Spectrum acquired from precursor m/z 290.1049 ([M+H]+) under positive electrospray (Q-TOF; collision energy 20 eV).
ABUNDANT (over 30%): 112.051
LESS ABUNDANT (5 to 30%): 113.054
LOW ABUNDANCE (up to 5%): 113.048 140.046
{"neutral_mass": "289.0975", "candidate_formulas": "C13H12FN5O2 (+0.4 ppm), C8H13ClFN9 (+3.4 ppm), C11H17FN3O3P (-5.3 ppm); 35 CHNOPSFCl formulas within 10 ppm", "formula": "C13H12FN5O2", "fragments": "112.051 C4H6N3O+", "smiles": "Cc1ccc(-c2noc(Cn3ncn(C)c3=O)n2)cc1F"}
